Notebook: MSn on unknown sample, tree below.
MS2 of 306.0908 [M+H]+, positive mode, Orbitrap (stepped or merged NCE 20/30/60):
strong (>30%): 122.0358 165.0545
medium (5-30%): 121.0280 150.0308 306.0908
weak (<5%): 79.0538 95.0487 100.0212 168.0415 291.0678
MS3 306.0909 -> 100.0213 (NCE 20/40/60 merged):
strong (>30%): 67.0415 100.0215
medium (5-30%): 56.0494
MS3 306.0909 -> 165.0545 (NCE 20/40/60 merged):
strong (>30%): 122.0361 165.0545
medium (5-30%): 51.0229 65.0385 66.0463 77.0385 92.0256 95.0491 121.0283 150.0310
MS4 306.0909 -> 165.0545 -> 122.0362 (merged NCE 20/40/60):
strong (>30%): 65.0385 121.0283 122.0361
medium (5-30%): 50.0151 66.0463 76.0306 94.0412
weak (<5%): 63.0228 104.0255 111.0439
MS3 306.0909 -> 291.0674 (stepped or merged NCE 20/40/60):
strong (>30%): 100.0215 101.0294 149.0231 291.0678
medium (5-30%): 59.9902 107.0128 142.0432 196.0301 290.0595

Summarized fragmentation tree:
C14H16N3O3S+ -(C5H7N3S)-> C9H9O3+ -(C2H3O)-> C7H6O2+
C14H16N3O3S+ -(CH3)-> C13H13N3O3S+
{"formula": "C14H15N3O3S", "smiles": "COc1cccc(C(=O)Nc2nnc(C3CC3)s2)c1OC"}
